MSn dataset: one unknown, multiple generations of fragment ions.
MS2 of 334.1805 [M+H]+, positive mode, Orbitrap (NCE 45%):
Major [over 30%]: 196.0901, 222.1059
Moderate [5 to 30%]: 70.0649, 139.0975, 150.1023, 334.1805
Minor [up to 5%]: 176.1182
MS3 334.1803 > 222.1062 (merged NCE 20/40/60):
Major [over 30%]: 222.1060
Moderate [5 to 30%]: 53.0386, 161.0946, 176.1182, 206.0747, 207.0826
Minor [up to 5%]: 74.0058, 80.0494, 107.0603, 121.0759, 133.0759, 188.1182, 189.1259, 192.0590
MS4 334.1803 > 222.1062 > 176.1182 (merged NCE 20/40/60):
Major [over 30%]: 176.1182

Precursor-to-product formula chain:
C15H24N7S+ -(C4H8N4)-> C11H16N3S+ -(CH2S)-> C10H14N3+
{"formula": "C15H23N7S", "smiles": "CCc1cc(N2CCN(CCn3nccn3)CC2)nc(SC)n1"}
